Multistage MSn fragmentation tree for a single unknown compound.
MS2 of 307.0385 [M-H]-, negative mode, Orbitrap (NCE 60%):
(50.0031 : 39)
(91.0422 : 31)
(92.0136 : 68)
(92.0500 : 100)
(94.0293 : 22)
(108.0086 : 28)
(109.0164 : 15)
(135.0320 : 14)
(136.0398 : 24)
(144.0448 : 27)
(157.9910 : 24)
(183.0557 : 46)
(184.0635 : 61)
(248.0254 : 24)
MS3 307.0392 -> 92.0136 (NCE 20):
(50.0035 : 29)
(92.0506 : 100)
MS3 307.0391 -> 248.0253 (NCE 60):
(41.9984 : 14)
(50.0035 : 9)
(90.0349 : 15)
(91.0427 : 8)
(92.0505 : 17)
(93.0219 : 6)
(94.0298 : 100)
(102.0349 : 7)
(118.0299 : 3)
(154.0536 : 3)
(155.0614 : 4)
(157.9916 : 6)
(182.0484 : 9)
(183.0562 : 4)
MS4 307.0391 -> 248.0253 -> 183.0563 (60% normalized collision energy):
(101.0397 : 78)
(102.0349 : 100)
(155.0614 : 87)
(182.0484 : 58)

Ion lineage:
C13H11N2O5S- -(C8H9NO4S)-> C5H2NO-
C13H11N2O5S- -(C2H3O2)-> C11H8N2O3S-
Question: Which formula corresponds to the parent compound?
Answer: C13H12N2O5S
Question: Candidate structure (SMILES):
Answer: COc1ccc(S(=O)(=O)Nc2ccc(C(=O)O)cc2)cn1
